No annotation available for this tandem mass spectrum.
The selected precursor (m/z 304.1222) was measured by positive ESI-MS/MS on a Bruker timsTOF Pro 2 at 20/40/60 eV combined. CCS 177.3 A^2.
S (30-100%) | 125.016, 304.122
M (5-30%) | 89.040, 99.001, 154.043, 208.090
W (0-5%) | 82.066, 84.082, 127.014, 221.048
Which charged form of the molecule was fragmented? [M+H]+. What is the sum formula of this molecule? C16H18ClN3O. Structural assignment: Clc1cccc(CN2CCC(Oc3cnccn3)CC2)c1. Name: 2-({1-[(3-chlorophenyl)methyl]piperidin-4-yl}oxy)pyrazine.
